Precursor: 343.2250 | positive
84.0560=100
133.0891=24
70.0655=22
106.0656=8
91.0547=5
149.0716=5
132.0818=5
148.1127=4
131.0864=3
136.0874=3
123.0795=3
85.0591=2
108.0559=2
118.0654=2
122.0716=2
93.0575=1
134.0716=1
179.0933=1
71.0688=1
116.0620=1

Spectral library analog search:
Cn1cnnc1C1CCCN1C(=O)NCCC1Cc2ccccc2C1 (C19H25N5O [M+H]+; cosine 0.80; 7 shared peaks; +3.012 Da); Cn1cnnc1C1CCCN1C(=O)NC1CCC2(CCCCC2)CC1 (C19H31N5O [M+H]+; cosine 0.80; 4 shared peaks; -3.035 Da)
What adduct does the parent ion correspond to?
[M+H]+
Formulas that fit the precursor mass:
C15H27FN6O2 (-0.7 ppm), C18H26N6O (+2.7 ppm), C20H32F2S (-4.5 ppm), C14H32ClFN4O2 (-6.0 ppm), C17H33F3OS (-7.9 ppm); 25 CHNOPSFCl formulas within 10 ppm
What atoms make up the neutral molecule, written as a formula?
C18H26N6O
Major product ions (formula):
133.0891 C9H11N+; 84.0560 C3H6N3+; 70.0655 C4H8N+
Which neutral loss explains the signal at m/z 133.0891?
C9H16N5O
2D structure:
Cn1cnnc1C1CCCN1C(=O)NCc1cccc(NC(C)C)c1
Which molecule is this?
2-(4-methyl-4H-1,2,4-triazol-3-yl)-N-({3-[(propan-2-yl)amino]phenyl}methyl)pyrrolidine-1-carboxamide
Instrument:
Bruker timsTOF Pro 2
CE:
60 eV
CCS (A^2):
177.1
